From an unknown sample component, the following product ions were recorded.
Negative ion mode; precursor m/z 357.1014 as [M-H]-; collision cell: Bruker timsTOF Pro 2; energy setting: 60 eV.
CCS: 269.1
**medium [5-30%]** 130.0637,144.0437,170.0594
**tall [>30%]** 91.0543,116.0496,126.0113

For [M-H]- the neutral molecule weighs 357.1014 + 1.0073 = 358.1087.
Searched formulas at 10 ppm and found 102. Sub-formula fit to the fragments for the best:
C16H22O7S +0.1 ppm, 100%
C14H16F2N4O5 -0.6 ppm, 100%
C19H19ClN2O3 +0.7 ppm, 100%
C18H19N2O4P +1.2 ppm, 100%
C17H15FN4O4 +2.6 ppm, 100%
On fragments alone C19H19ClN2O3 and C16H22O7S are a draw. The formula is C19H19ClN2O3 (+0.7 ppm, RDBE 11).
The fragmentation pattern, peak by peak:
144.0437 C9H6NO-, loss of C10H12ClNO2
126.0113 C6H5ClN-, loss of C13H13NO3
116.0496 C8H6N-, loss of C11H12ClNO3
91.0543 C7H7-, loss of C12H11ClN2O3
Fragment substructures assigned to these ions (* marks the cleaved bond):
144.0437 *C(=O)c1ccccc1CN(*)C
126.0113 *N(*)c1ccccc1Cl
116.0496 *c1ccccc1CN(*)C
91.0543 *Cc1ccccc1*
Thus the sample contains 2-({[1-(2-chlorophenyl)-2-oxopyrrolidin-3-yl](methyl)amino}methyl)benzoic acid (C19H19ClN2O3), drawn as CN(Cc1ccccc1C(=O)O)C1CCN(c2ccccc2Cl)C1=O.
